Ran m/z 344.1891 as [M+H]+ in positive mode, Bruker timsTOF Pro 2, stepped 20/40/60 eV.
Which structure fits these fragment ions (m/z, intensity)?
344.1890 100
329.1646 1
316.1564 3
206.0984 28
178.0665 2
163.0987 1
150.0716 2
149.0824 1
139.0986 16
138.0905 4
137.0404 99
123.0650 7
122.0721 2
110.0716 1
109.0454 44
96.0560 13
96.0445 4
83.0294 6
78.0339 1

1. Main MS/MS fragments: 206.0984 C12H13FNO+; 137.0404 C8H6FO+; 109.0454 C7H6F+
2. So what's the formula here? C18H22FN5O
3. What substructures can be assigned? amide, tertiary amine, aniline nitrogen, benzene ring, pyrrolidine, pyrimidine, aryl fluoride
4. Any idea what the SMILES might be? Fc1ccc(C(=O)N2CCC(N(C)Cc3nccc(N)n3)C2)cc1C
5. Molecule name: 2-({[1-(4-fluoro-3-methylbenzoyl)pyrrolidin-3-yl](methyl)amino}methyl)pyrimidin-4-amine
